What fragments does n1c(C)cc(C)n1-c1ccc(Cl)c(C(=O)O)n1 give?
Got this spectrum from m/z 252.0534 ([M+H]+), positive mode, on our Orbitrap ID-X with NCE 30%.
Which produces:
252.0531 → 31;
224.0584 → 100;
208.0637 → 9;
206.0479 → 49;
171.0791 → 98;
170.0713 → 6;
165.0342 → 5;
81.0572 → 4
